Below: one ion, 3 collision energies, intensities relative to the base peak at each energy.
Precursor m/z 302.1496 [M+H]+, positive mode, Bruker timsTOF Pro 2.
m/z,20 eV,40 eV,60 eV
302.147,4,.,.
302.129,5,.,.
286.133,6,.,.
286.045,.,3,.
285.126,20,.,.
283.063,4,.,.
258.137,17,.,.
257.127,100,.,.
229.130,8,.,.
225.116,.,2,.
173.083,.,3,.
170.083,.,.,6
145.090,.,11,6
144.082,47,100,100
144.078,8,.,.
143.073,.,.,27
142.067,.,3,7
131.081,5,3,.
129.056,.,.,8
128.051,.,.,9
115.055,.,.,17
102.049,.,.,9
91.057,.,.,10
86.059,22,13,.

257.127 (C15H17N2O2+) rules the low-energy spectrum, and 144.082 (C10H10N+) rules the high-energy one.
{"formula": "C16H19N3O3", "smiles": "Cc1ccc2c(CC(=O)NC3(C(N)=O)CCOC3)c[nH]c2c1", "name": "3-[2-(6-methyl-1H-indol-3-yl)acetamido]oxolane-3-carboxamide"}
